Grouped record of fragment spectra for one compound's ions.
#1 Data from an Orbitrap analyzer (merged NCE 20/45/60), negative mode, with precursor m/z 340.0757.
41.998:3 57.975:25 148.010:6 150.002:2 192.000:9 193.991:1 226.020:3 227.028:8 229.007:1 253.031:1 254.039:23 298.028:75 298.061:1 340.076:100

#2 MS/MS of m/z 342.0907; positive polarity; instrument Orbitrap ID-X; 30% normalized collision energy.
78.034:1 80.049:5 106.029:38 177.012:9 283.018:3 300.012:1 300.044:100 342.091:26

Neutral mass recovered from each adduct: 341.0830 from 340.0757 as [M-H]-, 341.0834 from 342.0907 as [M+H]+.
Formula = C17H15N3O3S
Fragments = from the [M-H]- precursor, 298.028 C14H8N3O3S-, 254.039 C13H8N3OS-, 192.000 C8H4N2O2S-, 148.010 C7H4N2S-
Smiles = N(C(=O)c1cccnc1)c1nc2ccc(C(=O)OC(C)C)cc2s1
